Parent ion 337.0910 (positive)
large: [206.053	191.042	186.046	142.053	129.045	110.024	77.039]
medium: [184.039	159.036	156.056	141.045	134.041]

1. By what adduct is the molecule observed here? [M+H]+
2. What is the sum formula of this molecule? C15H11F3N4O2
3. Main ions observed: 191.042 C10H5F2N2+, 142.053 C9H6N2+, 110.024 C5H4NO2+
4. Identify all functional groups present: amide; benzene ring; pyrazole; trifluoromethyl
5. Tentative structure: c1(C)cc(C(=O)Nc2cnn(-c3ccccc3)c2C(F)(F)F)no1
6. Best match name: 5-methyl-N-[1-phenyl-5-(trifluoromethyl)-1H-pyrazol-4-yl]-1,2-oxazole-3-carboxamide
7. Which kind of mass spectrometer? Bruker timsTOF Pro 2
8. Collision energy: 60 eV
9. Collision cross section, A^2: 171.6
